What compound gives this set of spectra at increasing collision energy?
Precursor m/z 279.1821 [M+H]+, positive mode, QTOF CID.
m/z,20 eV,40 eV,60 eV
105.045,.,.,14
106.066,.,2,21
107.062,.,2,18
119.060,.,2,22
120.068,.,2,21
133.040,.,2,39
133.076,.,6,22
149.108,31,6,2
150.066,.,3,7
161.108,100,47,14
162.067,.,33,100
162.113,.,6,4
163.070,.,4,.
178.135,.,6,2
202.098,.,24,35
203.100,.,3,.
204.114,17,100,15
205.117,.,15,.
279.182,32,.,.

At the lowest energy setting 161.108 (C10H13N2+) is the base peak; at the highest, 162.067 (C8H8N3O+) is.
- Annotate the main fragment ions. 204.114 C11H14N3O+; 202.098 C11H12N3O+; 162.067 C8H8N3O+; 161.108 C10H13N2+; 149.108 C9H13N2+; 133.076 C8H9N2+; 133.040 C7H5N2O+; 120.068 C7H8N2+
- Elemental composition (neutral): C14H22N4O2
- Predicted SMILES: CC(O)CNC(=O)NCc1ccc(N2CCCC2)nc1
